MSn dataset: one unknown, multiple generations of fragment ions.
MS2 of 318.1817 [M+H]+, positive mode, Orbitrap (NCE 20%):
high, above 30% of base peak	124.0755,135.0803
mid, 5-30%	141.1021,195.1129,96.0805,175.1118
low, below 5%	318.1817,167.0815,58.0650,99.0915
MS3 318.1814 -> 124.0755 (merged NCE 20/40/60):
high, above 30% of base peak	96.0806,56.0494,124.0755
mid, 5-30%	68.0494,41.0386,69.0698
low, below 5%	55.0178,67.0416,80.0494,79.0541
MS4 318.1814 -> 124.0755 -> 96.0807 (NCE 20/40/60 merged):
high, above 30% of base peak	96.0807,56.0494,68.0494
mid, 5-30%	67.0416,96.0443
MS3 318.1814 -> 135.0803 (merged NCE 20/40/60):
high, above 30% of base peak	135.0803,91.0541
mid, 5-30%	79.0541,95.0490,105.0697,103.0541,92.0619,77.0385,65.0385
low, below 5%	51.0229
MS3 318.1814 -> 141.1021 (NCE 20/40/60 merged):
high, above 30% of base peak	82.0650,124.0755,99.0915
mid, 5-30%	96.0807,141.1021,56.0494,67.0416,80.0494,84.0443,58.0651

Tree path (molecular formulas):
C17H24N3O3+ -(C10H14N2O2)-> C7H10NO+ -(CO)-> C6H10N+
C17H24N3O3+ -(C8H13N3O2)-> C9H11O+
C17H24N3O3+ -(C10H11NO2)-> C7H13N2O+
What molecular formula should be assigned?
C17H23N3O3
Enter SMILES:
COc1cc(C)cc(CNC(=O)NC2CC(=O)N(C3CC3)C2)c1
